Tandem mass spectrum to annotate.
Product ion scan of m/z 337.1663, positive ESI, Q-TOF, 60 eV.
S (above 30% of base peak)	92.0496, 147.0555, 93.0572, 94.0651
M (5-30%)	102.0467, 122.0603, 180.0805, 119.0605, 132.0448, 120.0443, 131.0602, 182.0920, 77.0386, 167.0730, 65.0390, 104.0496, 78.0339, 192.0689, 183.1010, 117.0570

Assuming [M+H]+, what neutral mass results? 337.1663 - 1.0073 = 336.1590 Da.
For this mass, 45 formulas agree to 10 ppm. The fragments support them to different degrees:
C19H20N4O2 +1.2 ppm, 100%
C16H21FN4O3 -2.2 ppm, 94%
C14H21ClN8 +3.7 ppm, 94%
C12H17FN10O +5.8 ppm, 100%
C16H24N4O2S -8.8 ppm, 99%
Fragment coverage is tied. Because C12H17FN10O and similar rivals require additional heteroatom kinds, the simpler C19H20N4O2 is chosen (+1.2 ppm; RDBE 12).
Top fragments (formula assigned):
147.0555 C8H7N2O+, loss of C11H14N2O
132.0448 C8H6NO+, loss of C11H15N3O
131.0602 C8H7N2+, loss of C11H14N2O2
122.0603 C7H8NO+, loss of C12H13N3O
120.0443 C7H6NO+, loss of C12H15N3O
119.0605 C7H7N2+, loss of C12H14N2O2
94.0651 C6H8N+, loss of C13H13N3O2
93.0572 C6H7N+, loss of C13H14N3O2
92.0496 C6H6N+, loss of C13H15N3O2
The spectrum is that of 6-methyl-N-[phenyl(5-propyl-1,2,4-oxadiazol-3-yl)methyl]pyridine-3-carboxamide, C19H20N4O2, SMILES CCCc1nc(C(NC(=O)c2ccc(C)nc2)c2ccccc2)no1.
